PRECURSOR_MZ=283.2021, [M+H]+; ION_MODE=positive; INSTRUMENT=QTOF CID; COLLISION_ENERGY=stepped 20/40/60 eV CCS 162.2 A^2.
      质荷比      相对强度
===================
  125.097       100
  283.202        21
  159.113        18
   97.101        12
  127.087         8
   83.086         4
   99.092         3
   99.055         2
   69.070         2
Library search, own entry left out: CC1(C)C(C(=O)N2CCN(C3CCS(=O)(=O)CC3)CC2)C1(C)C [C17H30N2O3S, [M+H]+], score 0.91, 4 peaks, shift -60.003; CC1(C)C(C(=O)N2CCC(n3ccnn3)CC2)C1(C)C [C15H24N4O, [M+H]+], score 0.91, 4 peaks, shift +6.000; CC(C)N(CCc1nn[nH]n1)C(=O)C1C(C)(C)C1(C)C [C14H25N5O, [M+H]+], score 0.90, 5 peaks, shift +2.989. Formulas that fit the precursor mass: C8H26N8OS (-0.7 ppm), C15H26N2O3 (+1.7 ppm), C13H23FN6 (-7.1 ppm); 10 CHNOPSFCl formulas within 10 ppm. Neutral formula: C15H26N2O3. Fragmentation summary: 159.113 C7H15N2O2+; 125.097 C8H13O+; 97.101 C7H13+. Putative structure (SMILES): COC(=O)N1CCCN(C(=O)C2C(C)(C)C2(C)C)CC1.
